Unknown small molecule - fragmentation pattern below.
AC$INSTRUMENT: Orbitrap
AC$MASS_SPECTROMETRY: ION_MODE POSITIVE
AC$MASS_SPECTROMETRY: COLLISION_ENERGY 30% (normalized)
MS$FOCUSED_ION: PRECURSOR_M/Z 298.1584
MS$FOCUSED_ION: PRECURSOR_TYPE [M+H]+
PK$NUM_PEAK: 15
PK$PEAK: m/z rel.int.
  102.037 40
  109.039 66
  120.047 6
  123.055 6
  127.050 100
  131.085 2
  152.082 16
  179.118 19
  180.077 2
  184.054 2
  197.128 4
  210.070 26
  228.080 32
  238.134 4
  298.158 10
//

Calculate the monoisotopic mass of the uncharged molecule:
297.1511
Peak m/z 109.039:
C5H5N2O+
What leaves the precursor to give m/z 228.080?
C5H10
Suggest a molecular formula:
C14H23N3O2S
functional_groups:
amide, pyrazole
Which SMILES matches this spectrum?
CCC(CC)n1nc(C)cc1C(=O)N1CC[S+]([O-])CC1
